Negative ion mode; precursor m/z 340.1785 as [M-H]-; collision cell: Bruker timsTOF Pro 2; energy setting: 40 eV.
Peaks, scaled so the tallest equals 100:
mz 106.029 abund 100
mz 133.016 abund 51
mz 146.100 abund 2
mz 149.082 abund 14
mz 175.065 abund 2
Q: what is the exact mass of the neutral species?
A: 341.1852
Q: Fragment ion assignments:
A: 149.082 C7H9N4-, 133.016 C5HN4O-
Q: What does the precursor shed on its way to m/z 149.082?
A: C11H13NO2
Q: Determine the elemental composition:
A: C18H23N5O2
Q: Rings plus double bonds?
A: 10
Q: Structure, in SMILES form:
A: Cc1ccc(CN(CCO)C(=O)Nc2nn(C(C)C)cc2C#N)cc1
